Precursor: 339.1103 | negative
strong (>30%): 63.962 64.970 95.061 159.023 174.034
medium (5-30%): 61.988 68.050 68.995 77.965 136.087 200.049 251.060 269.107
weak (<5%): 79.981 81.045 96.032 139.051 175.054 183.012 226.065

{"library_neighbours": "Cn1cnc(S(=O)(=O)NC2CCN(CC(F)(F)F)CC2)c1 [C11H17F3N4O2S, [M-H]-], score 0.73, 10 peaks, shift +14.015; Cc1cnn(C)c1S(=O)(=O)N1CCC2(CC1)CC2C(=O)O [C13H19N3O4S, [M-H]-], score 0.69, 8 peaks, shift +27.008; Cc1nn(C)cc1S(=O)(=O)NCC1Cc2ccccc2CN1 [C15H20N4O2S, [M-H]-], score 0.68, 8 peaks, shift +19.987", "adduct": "[M-H]-", "formula": "C12H19F3N4O2S", "fragments": "174.034 C5H8N3O2S-, 159.023 C5H7N2O2S-, 95.061 C5H7N2-, 64.970 HO2S-, 63.962 O2S-", "smiles": "c1nn(C)c(S(=O)(=O)NC2CCN(CC(F)(F)F)CC2)c1C", "instrument": "Orbitrap ID-X", "collision_energy": "60% (normalized)"}
